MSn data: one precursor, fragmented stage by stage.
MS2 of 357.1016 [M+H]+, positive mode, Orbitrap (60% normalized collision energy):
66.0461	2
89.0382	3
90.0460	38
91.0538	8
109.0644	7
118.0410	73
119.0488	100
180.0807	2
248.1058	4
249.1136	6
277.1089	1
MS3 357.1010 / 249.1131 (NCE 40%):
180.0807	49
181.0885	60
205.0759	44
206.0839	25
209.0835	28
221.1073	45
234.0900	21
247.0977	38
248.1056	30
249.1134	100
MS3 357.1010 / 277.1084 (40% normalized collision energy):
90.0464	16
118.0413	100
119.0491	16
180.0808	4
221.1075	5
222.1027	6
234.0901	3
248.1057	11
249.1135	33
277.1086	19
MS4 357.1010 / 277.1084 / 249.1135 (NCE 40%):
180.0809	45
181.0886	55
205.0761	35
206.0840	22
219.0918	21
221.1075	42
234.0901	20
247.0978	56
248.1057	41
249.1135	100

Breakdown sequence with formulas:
C17H17N4O3S+, minus C2H4O3S gives C15H13N4+
C17H17N4O3S+, minus CH4O2S gives C16H13N4O+, minus CO gives C15H13N4+
{"formula": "C17H16N4O3S", "smiles": "CS(=O)(=O)Cc1ccc(C(=O)Nc2cccc(-c3ncn[nH]3)c2)cc1"}
